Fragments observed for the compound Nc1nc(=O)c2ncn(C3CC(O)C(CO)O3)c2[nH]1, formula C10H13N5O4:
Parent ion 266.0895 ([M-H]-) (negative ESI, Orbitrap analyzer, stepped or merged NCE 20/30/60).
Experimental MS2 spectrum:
107.036 5
108.020 10
126.030 15
133.015 35
150.042 100
176.058 11
266.089 70
